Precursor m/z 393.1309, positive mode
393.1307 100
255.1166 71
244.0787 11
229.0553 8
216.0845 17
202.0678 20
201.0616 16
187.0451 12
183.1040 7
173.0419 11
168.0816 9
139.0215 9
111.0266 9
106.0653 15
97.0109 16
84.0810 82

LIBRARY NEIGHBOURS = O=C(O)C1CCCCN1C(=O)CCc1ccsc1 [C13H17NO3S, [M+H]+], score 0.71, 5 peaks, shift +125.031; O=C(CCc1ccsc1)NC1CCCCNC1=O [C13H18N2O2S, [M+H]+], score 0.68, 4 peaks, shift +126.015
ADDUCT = [M+H]+
CANDIDATE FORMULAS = C19H24N2O3S2 (+2.0 ppm), C19H16F4N4O (-6.1 ppm), C13H21ClN6O6 (+6.4 ppm), C12H29N2O6PS2 (+8.1 ppm); 160 CHNOPSFCl formulas within 10 ppm
FORMULA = C19H24N2O3S2
DIAGNOSTIC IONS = 84.0810 = tetrahydropyridinium (piperidine type)
SMILES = Cc1ccc(S(=O)(=O)N2CCCCC2)cc1NC(=O)CCc1ccsc1
INSTRUMENT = Bruker timsTOF Pro 2
COLLISION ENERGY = stepped 20/40/60 eV
CCS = 188.4
